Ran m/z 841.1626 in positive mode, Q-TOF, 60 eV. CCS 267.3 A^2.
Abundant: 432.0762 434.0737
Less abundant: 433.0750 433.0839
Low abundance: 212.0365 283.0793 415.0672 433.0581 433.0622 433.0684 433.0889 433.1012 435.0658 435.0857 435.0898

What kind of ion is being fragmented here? [2M+Na]+. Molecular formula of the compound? C18H20ClN3O4S. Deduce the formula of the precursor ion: C36H40Cl2N6NaO8S2+.
